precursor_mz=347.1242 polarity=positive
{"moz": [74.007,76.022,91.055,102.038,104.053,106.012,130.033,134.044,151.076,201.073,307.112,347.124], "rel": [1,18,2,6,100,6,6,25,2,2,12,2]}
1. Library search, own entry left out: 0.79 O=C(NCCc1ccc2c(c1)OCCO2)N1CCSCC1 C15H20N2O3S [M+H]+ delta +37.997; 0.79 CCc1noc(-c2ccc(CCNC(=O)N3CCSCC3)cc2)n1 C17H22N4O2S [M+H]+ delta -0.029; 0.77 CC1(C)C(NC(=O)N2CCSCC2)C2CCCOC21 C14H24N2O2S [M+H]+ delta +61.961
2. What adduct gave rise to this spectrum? [M+H]+
3. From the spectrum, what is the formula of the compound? C15H20F2N2O3S
4. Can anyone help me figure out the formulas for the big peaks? 307.112 C15H19N2O3S+, 130.033 C5H8NOS+, 104.053 C4H10NS+, 102.038 C4H8NS+, 76.022 C2H6NS+
5. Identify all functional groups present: methoxy, urea, thioether, benzene ring
6. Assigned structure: COc1ccc(CCNC(=O)N2CCSCC2)cc1OC(F)F
7. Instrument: Bruker timsTOF Pro 2
8. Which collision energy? 20/40/60 eV combined
9. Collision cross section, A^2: 172.8
